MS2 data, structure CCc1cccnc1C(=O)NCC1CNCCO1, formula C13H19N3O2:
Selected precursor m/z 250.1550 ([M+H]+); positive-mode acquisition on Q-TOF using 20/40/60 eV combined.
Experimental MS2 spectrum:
strong (>30%): 100.076 106.066 250.156
medium (5-30%): 77.040 78.035 134.060 151.087 232.145
CCS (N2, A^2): 159.9
